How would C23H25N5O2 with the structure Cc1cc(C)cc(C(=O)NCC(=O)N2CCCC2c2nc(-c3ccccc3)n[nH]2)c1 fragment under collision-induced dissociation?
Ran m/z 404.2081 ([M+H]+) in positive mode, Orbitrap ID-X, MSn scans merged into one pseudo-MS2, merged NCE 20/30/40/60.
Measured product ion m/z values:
STRONG, above 30% of base peak at m/z 146.0712 [C8H8N3+].
MEDIUM, 5-30% at m/z 51.0229 [C4H3+] 70.0649 [C4H8N+] 77.0385 [C6H5+] 95.0491 [C6H7O+] 104.0494 [C7H6N+] 119.0603 133.0646 [C9H9O+] 198.1025 [C12H12N3+] 215.1291 [C12H15N4+].
WEAK, below 5% at m/z 43.0291 [CH3N2+] 65.0385 79.0541 [C6H7+] 91.0542 [C7H7+] 92.0494 [C6H6N+] 103.0541 [C8H7+] 105.0447 [C6H5N2+] 105.0698 [C8H9+] 123.0803.
